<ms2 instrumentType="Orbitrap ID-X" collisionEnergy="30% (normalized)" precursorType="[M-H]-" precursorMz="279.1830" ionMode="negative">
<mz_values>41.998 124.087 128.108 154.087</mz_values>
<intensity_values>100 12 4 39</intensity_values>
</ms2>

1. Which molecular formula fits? C14H24N4O2
2. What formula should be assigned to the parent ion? C14H23N4O2-
3. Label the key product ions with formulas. 154.087 C8H12NO2-; 128.108 C7H14NO-; 124.087 C6H10N3-; 41.998 CNO-
4. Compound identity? 3-(3-ethyl-1-methyl-1H-pyrazol-4-yl)-1-[(1-hydroxycyclohexyl)methyl]urea
5. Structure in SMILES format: O=C(NCC1(O)CCCCC1)Nc1cn(C)nc1CC
